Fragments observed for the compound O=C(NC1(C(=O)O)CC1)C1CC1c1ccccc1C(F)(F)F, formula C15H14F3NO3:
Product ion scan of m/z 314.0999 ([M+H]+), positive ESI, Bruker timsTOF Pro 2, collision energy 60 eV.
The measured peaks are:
109.045 67 C7H6F+
115.055 586 C9H7+
116.062 416 C9H8+
125.039 174 C10H5+
127.055 71
144.058 646
145.046 999
159.042 158 C8H6F3+
163.036 56
164.044 742 C10H6F2+
165.052 484 C10H7F2+
173.040 56 C11H6FO+
175.036 132
183.042 47 C10H6F3+
193.047 686
195.042 397 C11H6F3+
Ion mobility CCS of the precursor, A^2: 162.0
